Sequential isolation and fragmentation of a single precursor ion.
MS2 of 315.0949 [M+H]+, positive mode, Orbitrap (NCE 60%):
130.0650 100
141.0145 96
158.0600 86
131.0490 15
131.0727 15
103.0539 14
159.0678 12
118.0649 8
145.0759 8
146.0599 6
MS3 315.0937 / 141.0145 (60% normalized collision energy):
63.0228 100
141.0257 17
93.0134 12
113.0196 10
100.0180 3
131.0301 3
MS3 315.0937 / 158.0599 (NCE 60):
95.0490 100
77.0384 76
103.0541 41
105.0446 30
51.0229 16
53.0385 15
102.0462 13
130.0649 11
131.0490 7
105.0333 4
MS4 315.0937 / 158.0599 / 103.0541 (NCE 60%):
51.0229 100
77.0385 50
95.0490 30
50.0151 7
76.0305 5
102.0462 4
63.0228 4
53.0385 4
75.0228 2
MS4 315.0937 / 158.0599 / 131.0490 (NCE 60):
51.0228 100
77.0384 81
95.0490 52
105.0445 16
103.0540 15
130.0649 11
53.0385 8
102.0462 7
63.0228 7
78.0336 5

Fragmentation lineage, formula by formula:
C17H13F2N2O2+, minus C10H10N2O gives C7H3F2O+
C17H13F2N2O2+, minus C7H5F2NO gives C10H8NO+, minus C2HNO gives C8H7+
C17H13F2N2O2+, minus C7H5F2NO gives C10H8NO+, minus CHN gives C9H7O+
Q: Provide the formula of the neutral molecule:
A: C17H12F2N2O2
Q: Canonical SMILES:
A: O=C(NCc1ccc(-c2ccoc2)nc1)c1c(F)cccc1F
